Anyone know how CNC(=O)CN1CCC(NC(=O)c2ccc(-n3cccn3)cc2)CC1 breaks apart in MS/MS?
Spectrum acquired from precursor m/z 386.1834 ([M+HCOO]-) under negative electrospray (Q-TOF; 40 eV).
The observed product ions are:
143.0597 36
186.0643 15
186.0689 28
197.0589 10
281.1394 7
340.1783 100
341.1746 29
